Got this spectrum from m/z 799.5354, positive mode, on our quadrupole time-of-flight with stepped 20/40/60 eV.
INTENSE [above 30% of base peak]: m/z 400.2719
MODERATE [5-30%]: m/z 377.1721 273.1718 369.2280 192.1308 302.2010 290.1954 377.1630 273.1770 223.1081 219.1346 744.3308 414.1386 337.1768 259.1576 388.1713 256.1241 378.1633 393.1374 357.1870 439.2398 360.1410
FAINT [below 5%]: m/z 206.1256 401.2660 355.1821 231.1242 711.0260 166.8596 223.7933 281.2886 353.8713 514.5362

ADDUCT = [2M+H]+
FORMULA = C22H33N5O2
PRECURSOR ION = C44H67N10O4+
RDBE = 9
SMILES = Cc1nc2c(c(C)nn2C)c(C)c1CC(=O)N1CCN(C)C2(CCOCC2)CC1
